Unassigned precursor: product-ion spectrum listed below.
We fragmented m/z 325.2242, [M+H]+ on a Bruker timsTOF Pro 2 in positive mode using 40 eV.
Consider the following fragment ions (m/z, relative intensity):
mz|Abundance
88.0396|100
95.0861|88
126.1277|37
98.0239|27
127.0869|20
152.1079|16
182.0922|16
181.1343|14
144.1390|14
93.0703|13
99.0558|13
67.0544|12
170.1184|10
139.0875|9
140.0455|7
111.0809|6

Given [M+H]+, one obtains M = 325.2242 - 1.0073 = 324.2169 Da.
The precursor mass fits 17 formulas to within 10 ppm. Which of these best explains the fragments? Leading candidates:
C9H28N10OS +0.3 ppm, 78%
C16H28N4O3 +2.4 ppm, 100%
C10H29N8O2P +5.6 ppm, 78%
C9H25FN10O2 +7.2 ppm, 78%
C14H27F3N4O +10.0 ppm, 80%
C16H28N4O3 accounts for the largest share of fragment intensity and is selected (+2.4 ppm, RDBE 5).
Formulas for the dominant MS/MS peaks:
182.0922 C8H12N3O2+, loss of C8H17NO
181.1343 C10H17N2O+, loss of C6H12N2O2
152.1079 C9H14NO+, loss of C7H15N3O2
144.1390 C8H18NO+, loss of C8H11N3O2
127.0869 C6H11N2O+, loss of C10H18N2O2
126.1277 C8H16N+, loss of C8H13N3O3
99.0558 C4H7N2O+, loss of C12H22N2O2
95.0861 C7H11+, loss of C9H18N4O3
93.0703 C7H9+, loss of C9H20N4O3
Structural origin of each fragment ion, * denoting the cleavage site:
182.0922 *C(=O)NCCc1nc(C(C)C)no1
181.1343 *CNC(=O)N(C)CC1CCCCC1*
152.1079 *C(=O)N(C)CC1CCCCC1*
144.1390 *N(C)CC1CCCCC1O
Verdict: 1-[(2-hydroxycyclohexyl)methyl]-1-methyl-3-{2-[3-(propan-2-yl)-1,2,4-oxadiazol-5-yl]ethyl}urea, formula C16H28N4O3, SMILES CC(C)c1noc(CCNC(=O)N(C)CC2CCCCC2O)n1.
Isomers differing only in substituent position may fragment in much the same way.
